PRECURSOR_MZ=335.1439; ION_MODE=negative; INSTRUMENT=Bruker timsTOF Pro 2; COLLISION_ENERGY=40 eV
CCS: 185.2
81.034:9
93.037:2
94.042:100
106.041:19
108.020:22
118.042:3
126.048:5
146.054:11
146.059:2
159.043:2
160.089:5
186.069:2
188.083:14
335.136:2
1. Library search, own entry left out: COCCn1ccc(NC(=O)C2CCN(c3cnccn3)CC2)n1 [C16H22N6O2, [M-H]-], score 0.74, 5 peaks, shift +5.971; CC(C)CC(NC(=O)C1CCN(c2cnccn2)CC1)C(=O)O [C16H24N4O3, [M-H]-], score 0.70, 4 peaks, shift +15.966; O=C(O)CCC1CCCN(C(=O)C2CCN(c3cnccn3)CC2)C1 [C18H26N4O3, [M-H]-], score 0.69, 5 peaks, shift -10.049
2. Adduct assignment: [M-H]-
3. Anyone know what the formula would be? C15H18F2N6O
4. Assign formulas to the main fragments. 108.020 C4H2N3O-, 106.041 C5H4N3-, 94.042 C4H4N3-
5. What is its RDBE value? 9
6. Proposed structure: O=C(Nc1ccn(CC(F)F)n1)C1CCN(c2cnccn2)CC1
7. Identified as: N-[1-(2,2-difluoroethyl)-1H-pyrazol-3-yl]-1-(pyrazin-2-yl)piperidine-4-carboxamide
